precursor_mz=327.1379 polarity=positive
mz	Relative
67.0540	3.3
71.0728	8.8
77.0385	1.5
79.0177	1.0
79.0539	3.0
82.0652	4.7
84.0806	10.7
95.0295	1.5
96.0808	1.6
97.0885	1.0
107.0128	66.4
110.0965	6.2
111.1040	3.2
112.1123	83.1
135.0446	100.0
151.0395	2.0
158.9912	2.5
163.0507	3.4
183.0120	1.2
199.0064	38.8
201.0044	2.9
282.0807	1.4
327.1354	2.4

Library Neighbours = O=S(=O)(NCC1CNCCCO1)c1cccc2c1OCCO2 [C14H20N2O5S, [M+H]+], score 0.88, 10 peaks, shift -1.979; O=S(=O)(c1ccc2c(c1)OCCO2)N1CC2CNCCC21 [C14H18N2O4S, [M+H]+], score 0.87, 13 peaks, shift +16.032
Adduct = [M+H]+
Neutral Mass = 326.1300
Formula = C15H22N2O4S
Groups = tertiary amine, sulfonamide, benzene ring
Smiles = CN(C)C1CCCC1NS(=O)(=O)c1cccc2c1OCCO2
Instrument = Bruker timsTOF Pro 2
Collision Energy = 40 eV
Ccs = 172.1
